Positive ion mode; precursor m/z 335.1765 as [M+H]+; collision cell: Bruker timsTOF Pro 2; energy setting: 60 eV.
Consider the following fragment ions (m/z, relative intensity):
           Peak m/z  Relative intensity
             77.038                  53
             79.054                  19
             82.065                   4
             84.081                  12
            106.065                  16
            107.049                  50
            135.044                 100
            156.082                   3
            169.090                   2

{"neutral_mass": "334.1681", "precursor_ion": "C21H23N2O2+", "fragments": "135.044 C8H7O2+, 107.049 C7H7O+, 77.038 C6H5+", "diagnostic_ions": "84.081 = tetrahydropyridinium (piperidine type); 77.038 = phenyl", "formula": "C21H22N2O2", "rdbe": "12", "groups": "amide, phenol, benzene ring, indole, piperidine", "smiles": "Cc1ccc(C(=O)N2CCC(c3cc4ccccc4[nH]3)CC2)c(O)c1", "name": "2-[4-(1H-indol-2-yl)piperidine-1-carbonyl]-5-methylphenol"}
